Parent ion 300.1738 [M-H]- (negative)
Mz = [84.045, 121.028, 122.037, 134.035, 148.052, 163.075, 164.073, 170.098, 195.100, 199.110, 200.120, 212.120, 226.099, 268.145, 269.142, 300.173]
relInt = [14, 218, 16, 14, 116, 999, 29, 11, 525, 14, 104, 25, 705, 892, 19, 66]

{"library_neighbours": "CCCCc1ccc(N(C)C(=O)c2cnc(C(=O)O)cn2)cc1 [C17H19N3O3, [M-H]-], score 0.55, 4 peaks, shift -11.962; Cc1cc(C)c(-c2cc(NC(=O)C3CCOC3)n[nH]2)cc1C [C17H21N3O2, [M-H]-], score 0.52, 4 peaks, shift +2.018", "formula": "C17H23N3O2", "precursor_ion": "C17H22N3O2-", "fragments": "268.145 C16H18N3O-, 226.099 C13H12N3O-, 195.100 C9H13N3O2-", "smiles": "COC(C)(C)C(=O)Nc1cc(CCc2ccccc2C)n[nH]1", "instrument": "Bruker timsTOF Pro 2", "collision_energy": "40 eV", "ccs": "205.1"}
